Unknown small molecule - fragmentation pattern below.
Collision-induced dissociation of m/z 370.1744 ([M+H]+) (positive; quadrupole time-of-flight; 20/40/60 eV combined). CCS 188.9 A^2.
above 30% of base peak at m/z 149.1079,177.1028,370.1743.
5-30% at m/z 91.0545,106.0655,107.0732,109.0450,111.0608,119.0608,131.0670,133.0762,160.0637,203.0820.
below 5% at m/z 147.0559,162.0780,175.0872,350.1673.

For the [M+H]+ case the neutral comes to 370.1744 - 1.0073 = 369.1671 Da.
Of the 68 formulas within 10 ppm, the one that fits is C18H22F3N3O2 (+1.9 ppm, RDBE 8).
Product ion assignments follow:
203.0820 C11H11N2O2+, loss of C7H12F3N
149.1079 C9H13N2+, loss of C9H10F3NO2
131.0670 C7H9F2+, loss of C11H14FN3O2
111.0608 C7H8F+, loss of C11H15F2N3O2
107.0732 C7H9N+, loss of C11H14F3N2O2
Suggested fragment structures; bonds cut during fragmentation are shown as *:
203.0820 *C(=O)c1ccc2c(c1)NC(=O)C(C)N2C
Structure: CC1C(=O)Nc2cc(C(=O)NC(C3CCCC3)C(F)(F)F)ccc2N1C (C18H22F3N3O2).
Positional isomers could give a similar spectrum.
